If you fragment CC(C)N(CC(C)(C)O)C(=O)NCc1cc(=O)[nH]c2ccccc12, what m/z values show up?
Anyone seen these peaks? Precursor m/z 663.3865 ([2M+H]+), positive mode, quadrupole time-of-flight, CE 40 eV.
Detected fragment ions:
'314.187' '100', '332.197' '21', '114.128' '9', '175.086' '9', '132.139' '8'
CCS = 252.8
